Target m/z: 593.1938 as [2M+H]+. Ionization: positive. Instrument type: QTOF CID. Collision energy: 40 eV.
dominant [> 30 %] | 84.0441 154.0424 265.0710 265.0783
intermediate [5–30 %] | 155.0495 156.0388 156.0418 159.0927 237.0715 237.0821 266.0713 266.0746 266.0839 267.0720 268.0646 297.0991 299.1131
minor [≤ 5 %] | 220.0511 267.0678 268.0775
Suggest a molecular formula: C14H17ClN2O3. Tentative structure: c1ccc(C(CNC(=O)C2CCC(=O)N2)OC)cc1Cl.
